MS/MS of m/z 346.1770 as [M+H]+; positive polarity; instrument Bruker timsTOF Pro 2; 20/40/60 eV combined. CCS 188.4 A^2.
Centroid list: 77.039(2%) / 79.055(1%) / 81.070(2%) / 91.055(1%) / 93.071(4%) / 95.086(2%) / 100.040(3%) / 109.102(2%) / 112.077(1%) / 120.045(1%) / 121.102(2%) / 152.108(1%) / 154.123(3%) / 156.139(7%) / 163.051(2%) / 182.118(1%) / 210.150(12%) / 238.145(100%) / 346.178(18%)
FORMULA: C18H23N3O4
SMILES: O=C(CCc1nc(-c2ccco2)no1)N1CCC(C2CCOC2)CC1
